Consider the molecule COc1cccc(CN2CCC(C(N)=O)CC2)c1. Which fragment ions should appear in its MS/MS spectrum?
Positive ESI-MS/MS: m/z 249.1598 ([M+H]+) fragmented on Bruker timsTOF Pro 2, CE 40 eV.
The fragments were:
    (77.0385, 10) C6H5+
    (78.0461, 4) C6H6+
    (82.0649, 3) C5H8N+
    (91.0545, 33) C7H7+
    (106.0415, 4) C7H6O+
    (121.0653, 100) C8H9O+
